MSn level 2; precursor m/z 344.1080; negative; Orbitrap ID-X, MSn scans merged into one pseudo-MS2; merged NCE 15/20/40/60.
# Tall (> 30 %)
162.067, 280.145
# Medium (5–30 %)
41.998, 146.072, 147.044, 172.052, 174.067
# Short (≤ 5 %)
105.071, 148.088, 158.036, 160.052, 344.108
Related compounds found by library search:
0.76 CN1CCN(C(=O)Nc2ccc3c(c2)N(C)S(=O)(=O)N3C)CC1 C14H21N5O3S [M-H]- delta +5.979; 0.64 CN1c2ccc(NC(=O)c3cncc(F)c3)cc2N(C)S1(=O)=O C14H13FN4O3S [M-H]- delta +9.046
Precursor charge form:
[M-H]-
Formulas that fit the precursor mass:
C17H19N3O3S (+1.6 ppm), C15H21F2N3S2 (+2.3 ppm), C14H17F6NO2 (-3.1 ppm), C15H24NO4PS (-3.2 ppm); 36 CHNOPSFCl formulas within 5 ppm
What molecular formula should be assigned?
C17H19N3O3S
Report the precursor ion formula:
C17H18N3O3S-
Exercise: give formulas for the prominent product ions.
280.145 C17H18N3O-; 174.067 C9H8N3O-; 148.088 C8H10N3-; 146.072 C8H8N3-; 41.998 CNO-
Ring/double-bond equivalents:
10
Structure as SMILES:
CC(C(=O)Nc1ccc2c(c1)N(C)S(=O)(=O)N2C)c1ccccc1
